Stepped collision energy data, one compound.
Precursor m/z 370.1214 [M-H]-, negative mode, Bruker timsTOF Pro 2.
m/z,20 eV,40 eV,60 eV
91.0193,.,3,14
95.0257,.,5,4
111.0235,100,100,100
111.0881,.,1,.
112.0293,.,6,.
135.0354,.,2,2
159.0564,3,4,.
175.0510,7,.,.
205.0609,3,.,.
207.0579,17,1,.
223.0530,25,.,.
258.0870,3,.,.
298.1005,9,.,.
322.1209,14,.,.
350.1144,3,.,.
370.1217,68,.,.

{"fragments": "91.0193 C6H3O-", "formula": "C19H18FN3O4", "name": "N-[4-(4-ethoxyphenyl)-1,2,5-oxadiazol-3-yl]-2-(2-fluorophenoxy)propanamide", "smiles": "CCOc1ccc(-c2nonc2NC(=O)C(C)Oc2ccccc2F)cc1"}
